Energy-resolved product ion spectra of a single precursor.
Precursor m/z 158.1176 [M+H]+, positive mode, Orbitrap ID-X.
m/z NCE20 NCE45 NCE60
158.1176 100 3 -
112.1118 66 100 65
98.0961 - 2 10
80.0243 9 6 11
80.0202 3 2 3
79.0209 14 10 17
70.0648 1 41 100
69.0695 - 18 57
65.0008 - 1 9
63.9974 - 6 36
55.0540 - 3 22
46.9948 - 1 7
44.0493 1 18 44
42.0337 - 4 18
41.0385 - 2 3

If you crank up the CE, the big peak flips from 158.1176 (C8H16NO2+) to 70.0648 (C4H8N+).
Question: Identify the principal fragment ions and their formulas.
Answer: 112.1118 C7H14N+, 98.0961 C6H12N+, 70.0648 C4H8N+, 69.0695 C5H9+, 55.0540 C4H7+, 44.0493 C2H6N+, 42.0337 C2H4N+
Question: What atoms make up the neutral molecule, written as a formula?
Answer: C8H15NO2
Question: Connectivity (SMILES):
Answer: CC1CCN(CC(=O)O)CC1
